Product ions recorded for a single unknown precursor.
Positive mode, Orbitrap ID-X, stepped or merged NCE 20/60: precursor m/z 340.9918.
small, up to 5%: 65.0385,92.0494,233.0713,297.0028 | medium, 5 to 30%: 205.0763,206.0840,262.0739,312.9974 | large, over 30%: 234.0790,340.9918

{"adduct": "[M+H]+", "neutral_mass": "339.9847", "fragments": "312.9974 C15H10BrN2O+, 262.0739 C16H10N2O2+, 234.0790 C15H10N2O+", "formula": "C16H9BrN2O2", "smiles": "O=c1oc2ccc(Br)cc2cc1-c1nc2ccccc2[nH]1"}
